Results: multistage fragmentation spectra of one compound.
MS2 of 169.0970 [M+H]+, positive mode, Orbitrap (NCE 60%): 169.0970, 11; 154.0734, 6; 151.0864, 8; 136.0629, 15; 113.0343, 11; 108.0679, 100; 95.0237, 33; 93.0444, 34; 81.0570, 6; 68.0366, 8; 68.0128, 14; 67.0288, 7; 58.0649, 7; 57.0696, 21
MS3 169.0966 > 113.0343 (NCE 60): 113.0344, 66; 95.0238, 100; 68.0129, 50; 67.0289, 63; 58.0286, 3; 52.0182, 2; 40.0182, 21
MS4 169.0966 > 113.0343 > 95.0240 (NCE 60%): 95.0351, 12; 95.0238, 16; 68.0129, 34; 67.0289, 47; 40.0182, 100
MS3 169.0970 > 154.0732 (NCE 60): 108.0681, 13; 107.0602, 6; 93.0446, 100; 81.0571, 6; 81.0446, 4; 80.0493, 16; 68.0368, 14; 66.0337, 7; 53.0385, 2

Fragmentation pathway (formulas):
C8H13N2O2+ -(C4H8)-> C4H5N2O2+ -(H2O)-> C4H3N2O+
C8H13N2O2+ -(CH3)-> C7H10N2O2+
1. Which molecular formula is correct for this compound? C8H12N2O2
2. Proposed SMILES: CC(C)(C)c1[nH]cnc1C(=O)O
